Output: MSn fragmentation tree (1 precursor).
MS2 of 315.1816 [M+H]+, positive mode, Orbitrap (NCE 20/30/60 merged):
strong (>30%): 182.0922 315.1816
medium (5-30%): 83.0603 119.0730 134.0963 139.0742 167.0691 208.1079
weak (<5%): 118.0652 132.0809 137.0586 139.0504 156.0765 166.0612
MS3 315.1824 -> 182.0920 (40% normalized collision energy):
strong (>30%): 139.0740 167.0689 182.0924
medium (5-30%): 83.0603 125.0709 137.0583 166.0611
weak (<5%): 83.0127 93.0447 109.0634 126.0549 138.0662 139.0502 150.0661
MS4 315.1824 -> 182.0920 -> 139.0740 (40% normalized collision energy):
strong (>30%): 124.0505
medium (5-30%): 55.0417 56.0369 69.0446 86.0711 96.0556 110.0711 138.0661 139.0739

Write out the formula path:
C17H23N4O2+ -(C9H11N)-> C8H12N3O2+ -(C2H3O)-> C6H9N3O+
{"formula": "C17H22N4O2", "smiles": "COc1cc(OC)nc(N2CCN(c3cccc(C)c3)CC2)n1"}
